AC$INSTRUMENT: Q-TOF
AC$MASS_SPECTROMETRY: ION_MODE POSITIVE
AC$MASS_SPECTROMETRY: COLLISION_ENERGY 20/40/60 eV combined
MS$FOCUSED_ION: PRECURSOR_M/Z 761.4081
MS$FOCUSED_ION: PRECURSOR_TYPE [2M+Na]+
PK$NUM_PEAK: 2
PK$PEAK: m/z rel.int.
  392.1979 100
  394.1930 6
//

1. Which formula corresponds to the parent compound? C18H31N3O3S
